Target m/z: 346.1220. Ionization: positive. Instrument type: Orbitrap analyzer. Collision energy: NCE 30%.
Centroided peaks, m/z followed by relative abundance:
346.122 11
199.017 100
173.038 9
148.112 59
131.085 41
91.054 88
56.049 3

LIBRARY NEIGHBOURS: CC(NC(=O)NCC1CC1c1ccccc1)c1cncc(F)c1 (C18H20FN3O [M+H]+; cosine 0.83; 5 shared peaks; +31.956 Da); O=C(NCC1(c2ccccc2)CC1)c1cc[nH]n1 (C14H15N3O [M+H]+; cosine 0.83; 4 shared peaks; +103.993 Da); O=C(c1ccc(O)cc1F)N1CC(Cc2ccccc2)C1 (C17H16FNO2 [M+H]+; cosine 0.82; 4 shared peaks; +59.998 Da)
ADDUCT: [M+H]+
FORMULA: C17H19N3O3S
SMILES: C(=O)(Nc1ccc(S(C)(=O)=O)cn1)N1CC(C)(c2ccccc2)C1
